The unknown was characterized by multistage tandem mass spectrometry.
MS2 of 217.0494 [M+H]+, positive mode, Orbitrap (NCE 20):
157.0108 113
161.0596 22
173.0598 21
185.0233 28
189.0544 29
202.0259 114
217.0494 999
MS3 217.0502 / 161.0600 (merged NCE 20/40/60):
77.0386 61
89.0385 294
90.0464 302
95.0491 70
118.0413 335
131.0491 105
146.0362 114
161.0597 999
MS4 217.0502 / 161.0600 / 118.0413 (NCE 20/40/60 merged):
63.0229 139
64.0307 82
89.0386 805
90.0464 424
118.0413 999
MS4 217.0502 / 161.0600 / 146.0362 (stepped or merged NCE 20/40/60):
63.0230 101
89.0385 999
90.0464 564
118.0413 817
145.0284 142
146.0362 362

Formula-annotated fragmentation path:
C12H9O4+, minus C2O2 gives C10H9O2+, minus C2H3O gives C8H6O+
C12H9O4+, minus C2O2 gives C10H9O2+, minus CH3 gives C9H6O2+
- Give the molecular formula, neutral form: C12H8O4
- SMILES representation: COc1c2occc2cc2ccc(=O)oc12
- Compound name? methoxsalen
- Family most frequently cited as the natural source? Apiaceae
